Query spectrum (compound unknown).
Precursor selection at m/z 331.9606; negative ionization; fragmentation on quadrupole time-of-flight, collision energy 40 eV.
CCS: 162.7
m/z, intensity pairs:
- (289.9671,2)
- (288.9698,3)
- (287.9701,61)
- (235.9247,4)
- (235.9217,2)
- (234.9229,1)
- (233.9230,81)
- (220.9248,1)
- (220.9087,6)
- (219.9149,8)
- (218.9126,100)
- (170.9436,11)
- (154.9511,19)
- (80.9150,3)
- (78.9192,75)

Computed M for [M-H]-: 331.9606 + 1.0073 = 332.9679
The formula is C11H12BrNO4S (+2.5 ppm, RDBE 6).
Main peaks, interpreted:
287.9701 C10H11BrNO2S-, loss of carbon dioxide (CO2)
233.9230 C6H5BrNO2S-, loss of C5H6O2
218.9126 C6H4BrO2S-, loss of C5H7NO2
154.9511 C6H4Br-, loss of C5H7NO4S
78.9192 Br-, loss of C11H11NO4S; bromide
Substructure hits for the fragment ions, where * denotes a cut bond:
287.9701 *C1CCN(S(=O)(=O)c2ccc(Br)cc2)C1
233.9230 *N(*)S(=O)(=O)c1ccc(Br)cc1
218.9126 *S(=O)(=O)c1ccc(Br)cc1
154.9511 *c1ccc(Br)cc1
Our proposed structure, O=C(O)C1CCN(S(=O)(=O)c2ccc(Br)cc2)C1, matches the formula C11H12BrNO4S.
